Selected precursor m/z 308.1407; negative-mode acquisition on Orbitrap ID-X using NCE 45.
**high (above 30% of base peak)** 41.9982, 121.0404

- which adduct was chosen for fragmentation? [M-H]-
- Monoisotopic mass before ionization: 309.1477
- What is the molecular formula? C18H19N3O2
- Any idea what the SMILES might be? O=C(NCC1CC(=O)N(Cc2ccccc2)C1)c1cccnc1
